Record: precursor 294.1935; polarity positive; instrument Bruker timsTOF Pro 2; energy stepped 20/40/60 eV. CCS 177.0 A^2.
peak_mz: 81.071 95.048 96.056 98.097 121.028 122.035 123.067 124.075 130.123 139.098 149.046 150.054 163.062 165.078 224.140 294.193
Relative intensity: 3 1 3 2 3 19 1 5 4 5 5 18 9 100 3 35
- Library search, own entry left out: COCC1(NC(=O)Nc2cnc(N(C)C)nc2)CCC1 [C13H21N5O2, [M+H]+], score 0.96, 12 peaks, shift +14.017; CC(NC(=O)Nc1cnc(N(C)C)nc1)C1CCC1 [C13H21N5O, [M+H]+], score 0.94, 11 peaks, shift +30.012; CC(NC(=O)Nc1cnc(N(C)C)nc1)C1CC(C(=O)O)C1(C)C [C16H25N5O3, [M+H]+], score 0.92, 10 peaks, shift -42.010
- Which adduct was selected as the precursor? [M+H]+
- what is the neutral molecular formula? C14H23N5O2
- Fragment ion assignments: 165.078 C7H9N4O+; 163.062 C7H7N4O+; 122.035 C5H4N3O+
- Which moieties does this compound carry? methoxy, urea, pyrimidine
- 2D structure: N(C(=O)NCC1(COC)CCC1)c1cnc(N(C)C)nc1
- Exam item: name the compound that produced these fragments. 1-[2-(dimethylamino)pyrimidin-5-yl]-3-{[1-(methoxymethyl)cyclobutyl]methyl}urea
